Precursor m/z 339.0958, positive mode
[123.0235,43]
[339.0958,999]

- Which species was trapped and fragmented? [M+H]+
- Elemental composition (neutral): C19H15FN2OS
- Can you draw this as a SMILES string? Cc1nc(-c2ccc3c(c2)CCN3C(=O)c2ccc(F)cc2)cs1
- So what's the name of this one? 1-(4-FLUOROBENZOYL)-5-(2-METHYL-1,3-THIAZOL-4-YL)-2,3-DIHYDRO-1H-INDOLE
- Instrument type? Orbitrap ID-X
- CE: 20% (normalized)
